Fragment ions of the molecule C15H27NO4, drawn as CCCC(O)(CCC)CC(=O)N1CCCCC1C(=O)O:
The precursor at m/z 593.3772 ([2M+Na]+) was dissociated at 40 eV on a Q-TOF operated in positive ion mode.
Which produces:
152.068   5 (C6H11NNaO2+), 179.104   3 (C9H16NaO2+), 197.115   27, 290.172   18 (C15H25NNaO3+), 308.184   100 (C15H27NNaO4+)
CCS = 243.1
